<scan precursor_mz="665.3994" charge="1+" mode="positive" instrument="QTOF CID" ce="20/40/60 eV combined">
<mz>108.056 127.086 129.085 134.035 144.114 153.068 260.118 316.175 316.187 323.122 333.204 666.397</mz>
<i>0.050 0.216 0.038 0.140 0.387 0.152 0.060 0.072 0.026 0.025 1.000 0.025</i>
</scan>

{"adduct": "[2M+H]+", "formula": "C16H24N6O2", "smiles": "CC(C)(C)n1cc(C#N)cc1NC(=O)NC1CCN(C(N)=O)CC1"}
